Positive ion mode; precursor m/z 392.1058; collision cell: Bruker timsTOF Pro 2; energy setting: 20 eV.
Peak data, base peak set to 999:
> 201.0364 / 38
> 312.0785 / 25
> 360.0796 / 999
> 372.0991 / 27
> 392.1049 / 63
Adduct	[M+H]+
Candidate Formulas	C17H21F3NO2PS (+0.6 ppm), C21H17N3O3S (-1.4 ppm), C18H15F2N3O5 (+1.4 ppm), C12H25NO9S2 (+3.7 ppm), C12H20ClF2N3O7 (+7.0 ppm); 157 CHNOPSFCl formulas within 10 ppm
Formula	C18H15F2N3O5
Fragments	360.0796 C17H12F2N3O4+; 201.0364 C9H7F2O3+
Neutral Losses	CH4O (methanol) to 360.0796
Groups	ester; amide; methoxy; benzene ring; pyrazole
Smiles	O(C)c1cc(C(=O)Nc2ccc3[nH]nc(C(=O)OC)c3c2)ccc1OC(F)F
